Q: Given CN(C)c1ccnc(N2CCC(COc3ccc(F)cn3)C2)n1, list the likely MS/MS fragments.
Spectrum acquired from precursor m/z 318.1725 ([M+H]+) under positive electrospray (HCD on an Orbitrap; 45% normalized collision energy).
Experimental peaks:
- minor [≤ 5 %]: 140.0819,190.1216,203.1294
- intermediate [5–30 %]: 318.1727
- dominant [> 30 %]: 151.0978,177.1137,205.1451
